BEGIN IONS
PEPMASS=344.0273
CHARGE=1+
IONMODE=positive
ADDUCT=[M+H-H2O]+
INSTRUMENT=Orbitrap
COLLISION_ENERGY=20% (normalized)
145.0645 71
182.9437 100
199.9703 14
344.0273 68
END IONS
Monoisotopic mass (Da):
361.0314
Which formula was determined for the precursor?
C17H15BrNO2+
Assign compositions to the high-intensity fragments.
199.9703 C7H7BrNO+, 182.9437 C7H4BrO+, 145.0645 C10H9O+
How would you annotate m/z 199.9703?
C7H7BrNO+
What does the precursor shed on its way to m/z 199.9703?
C10H8O
What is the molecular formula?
C17H16BrNO3
Equivalents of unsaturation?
10
Can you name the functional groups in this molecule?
amide; alcohol; benzene ring; aryl bromide
Any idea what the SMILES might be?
O=C(NCC1(O)CCOc2ccccc21)c1cccc(Br)c1
